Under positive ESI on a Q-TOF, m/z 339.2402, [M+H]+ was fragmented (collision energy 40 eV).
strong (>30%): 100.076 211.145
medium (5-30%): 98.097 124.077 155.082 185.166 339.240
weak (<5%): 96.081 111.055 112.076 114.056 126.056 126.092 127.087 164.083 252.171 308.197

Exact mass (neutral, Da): 338.2318. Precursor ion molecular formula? C17H31N4O3+. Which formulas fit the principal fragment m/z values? 308.197 C16H26N3O3+, 252.171 C13H22N3O2+, 211.145 C11H19N2O2+, 185.166 C10H21N2O+, 155.082 C7H11N2O2+, 124.077 C7H10NO+, 100.076 C5H10NO+, 98.097 C6H12N+. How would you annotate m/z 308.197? C16H26N3O3+. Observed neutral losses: CH5N (methylamine) to 308.197; C4H9NO (morpholine) to 252.171. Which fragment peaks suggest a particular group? 100.076 = methylene-morpholinium. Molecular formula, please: C17H30N4O3. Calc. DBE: 5. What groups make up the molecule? lactam, tertiary amine, urea, piperidine, morpholine. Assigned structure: CN1CC(NC(=O)N2CCCC(CN3CCOCC3)C2)CCC1=O.
